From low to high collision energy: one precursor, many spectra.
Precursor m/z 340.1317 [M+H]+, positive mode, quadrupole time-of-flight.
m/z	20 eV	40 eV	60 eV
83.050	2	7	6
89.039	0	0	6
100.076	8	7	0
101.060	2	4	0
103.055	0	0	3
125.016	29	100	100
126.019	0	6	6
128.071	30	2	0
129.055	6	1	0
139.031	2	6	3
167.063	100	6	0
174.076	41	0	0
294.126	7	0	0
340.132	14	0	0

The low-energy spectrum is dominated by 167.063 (C10H12Cl+), the high-energy spectrum by 125.016 (C7H6Cl+).
1. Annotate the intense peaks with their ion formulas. 174.076 C7H12NO4+; 167.063 C10H12Cl+; 128.071 C6H10NO2+; 125.016 C7H6Cl+
2. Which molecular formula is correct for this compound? C17H22ClNO4
3. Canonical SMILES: CC(C)C(NC(=O)C1CC(C)C(C(=O)O)O1)c1ccc(Cl)cc1
